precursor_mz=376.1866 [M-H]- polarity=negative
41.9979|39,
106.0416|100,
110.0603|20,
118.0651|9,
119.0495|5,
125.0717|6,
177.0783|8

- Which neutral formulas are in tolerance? C13H28N7O4P (-0.4 ppm), C19H27N3O5 (-3.2 ppm), C15H23F4N7 (-3.3 ppm), C15H23N9O3 (+4.0 ppm); 31 CHNOPSFCl formulas within 5 ppm
- So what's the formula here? C19H27N3O5
- Annotated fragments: 118.0651 C8H8N-, 110.0603 C6H8NO-, 41.9979 CNO-
- Diagnostic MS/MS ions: 41.9979 = cyanate
- Write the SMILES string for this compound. COc1cc(C(=O)O)ccc1CCNC(=O)C1CCN(C(=O)N(C)C)CC1
- Instrument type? Orbitrap ID-X
- Which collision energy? NCE 60
